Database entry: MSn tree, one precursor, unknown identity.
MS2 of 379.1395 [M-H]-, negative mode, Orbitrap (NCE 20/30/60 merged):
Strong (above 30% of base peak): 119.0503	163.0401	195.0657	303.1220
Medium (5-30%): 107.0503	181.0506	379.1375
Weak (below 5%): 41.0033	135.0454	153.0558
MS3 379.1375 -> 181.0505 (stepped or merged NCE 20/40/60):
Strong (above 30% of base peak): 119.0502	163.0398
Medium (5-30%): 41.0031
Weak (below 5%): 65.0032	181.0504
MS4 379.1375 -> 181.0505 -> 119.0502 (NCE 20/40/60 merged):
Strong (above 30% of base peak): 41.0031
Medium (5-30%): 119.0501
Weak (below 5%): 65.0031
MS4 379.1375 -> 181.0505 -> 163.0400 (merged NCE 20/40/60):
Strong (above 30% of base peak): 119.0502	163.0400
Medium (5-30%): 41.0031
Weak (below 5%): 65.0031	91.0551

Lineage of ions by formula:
C19H23O8- -(C10H14O4)-> C9H9O4- -(CH2O3)-> C8H7O-
C19H23O8- -(C10H14O4)-> C9H9O4- -(H2O)-> C9H7O3-
Identify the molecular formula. C19H24O8
Predicted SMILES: COC(=O)c1c(C)cc(O)c(C)c1OC1C(=O)C(C)=C(O)C(O)C1(C)OC
Chemical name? methyl 2-(4,5-dihydroxy-6-methoxy-3,6-dimethyl-2-oxocyclohex-3-en-1-yl)oxy-4-hydroxy-3,6-dimethylbenzoate
Reported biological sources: Penicillium roseopurpureum
